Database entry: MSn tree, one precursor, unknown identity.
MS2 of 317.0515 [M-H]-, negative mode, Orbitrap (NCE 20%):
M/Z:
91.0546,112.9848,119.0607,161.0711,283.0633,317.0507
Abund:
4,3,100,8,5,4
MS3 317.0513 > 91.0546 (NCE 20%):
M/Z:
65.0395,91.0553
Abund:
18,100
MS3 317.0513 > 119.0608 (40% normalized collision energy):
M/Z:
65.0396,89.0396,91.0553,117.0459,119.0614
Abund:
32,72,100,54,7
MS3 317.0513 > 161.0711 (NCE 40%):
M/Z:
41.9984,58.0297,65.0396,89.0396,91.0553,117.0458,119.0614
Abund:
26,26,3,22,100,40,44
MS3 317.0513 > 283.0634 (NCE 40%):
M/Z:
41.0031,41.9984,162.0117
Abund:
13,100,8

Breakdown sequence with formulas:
C16H14ClN2OS- -(C9H7ClN2OS)-> C7H7-
C16H14ClN2OS- -(C9H7ClOS)-> C7H7N2-
C16H14ClN2OS- -(C7H5ClS)-> C9H9N2O-
C16H14ClN2OS- -(H2S)-> C16H12ClN2O-
{"formula": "C16H15ClN2OS", "smiles": "O=C(CSCc1ccc(Cl)cc1)NN=Cc1ccccc1", "name": "N'-benzylidene-2-[(4-chlorobenzyl)sulfanyl]acetohydrazide"}
